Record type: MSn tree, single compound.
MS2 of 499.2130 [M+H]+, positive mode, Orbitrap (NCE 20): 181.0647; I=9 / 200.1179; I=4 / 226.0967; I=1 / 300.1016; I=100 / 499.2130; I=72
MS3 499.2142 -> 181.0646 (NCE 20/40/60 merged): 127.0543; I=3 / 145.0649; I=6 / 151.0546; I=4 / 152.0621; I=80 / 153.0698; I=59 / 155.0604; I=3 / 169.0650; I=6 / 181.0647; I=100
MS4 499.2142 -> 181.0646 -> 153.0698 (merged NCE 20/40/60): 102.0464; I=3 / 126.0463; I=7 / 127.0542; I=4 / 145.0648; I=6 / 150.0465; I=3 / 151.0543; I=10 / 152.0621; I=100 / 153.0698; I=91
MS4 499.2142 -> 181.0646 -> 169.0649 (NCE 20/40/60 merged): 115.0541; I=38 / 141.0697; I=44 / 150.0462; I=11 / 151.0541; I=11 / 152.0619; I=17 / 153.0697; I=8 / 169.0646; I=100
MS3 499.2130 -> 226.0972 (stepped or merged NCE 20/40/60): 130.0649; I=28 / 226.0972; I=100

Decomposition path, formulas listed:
C32H27N4O2+ -(C19H18N4O)-> C13H9O+ -(CO)-> C12H9+
C32H27N4O2+ -(C19H18N4O)-> C13H9O+ -(C)-> C12H9O+
C32H27N4O2+ -(C19H15NO)-> C13H12N3O+
1. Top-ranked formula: C32H26N4O2
2. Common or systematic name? Conivaptan
3. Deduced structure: c1cccc2c1N(C(=O)c1ccc(NC(=O)c3ccccc3-c3ccccc3)cc1)CCc1[nH]c(C)nc1-2
